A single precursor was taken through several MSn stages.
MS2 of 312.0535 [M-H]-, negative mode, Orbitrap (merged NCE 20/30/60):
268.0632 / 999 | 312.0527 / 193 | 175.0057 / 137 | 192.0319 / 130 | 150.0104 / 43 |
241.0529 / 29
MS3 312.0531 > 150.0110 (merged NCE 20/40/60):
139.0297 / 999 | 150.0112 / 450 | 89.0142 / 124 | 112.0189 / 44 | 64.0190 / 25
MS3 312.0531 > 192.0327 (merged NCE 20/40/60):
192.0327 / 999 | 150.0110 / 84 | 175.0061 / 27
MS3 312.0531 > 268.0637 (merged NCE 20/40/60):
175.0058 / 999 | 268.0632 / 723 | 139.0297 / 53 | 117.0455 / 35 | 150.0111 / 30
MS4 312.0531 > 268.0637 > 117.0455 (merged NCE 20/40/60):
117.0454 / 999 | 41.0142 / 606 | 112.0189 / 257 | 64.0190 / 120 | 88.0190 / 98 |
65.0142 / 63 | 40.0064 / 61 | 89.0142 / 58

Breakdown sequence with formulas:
C16H11ClN3O2- -(C7H4O2)-> C9H7ClN3-
C16H11ClN3O2- -(CO2)-> C15H11ClN3-
formula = C16H12ClN3O2
class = Organoheterocyclic compounds > Azoles > Pyrazoles
name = 4-[5-amino-4-(4-chlorophenyl)-1H-pyrazol-1-yl]benzoic acid
smiles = c1cc(Cl)ccc1-c1cnn(-c2ccc(C(=O)O)cc2)c1N
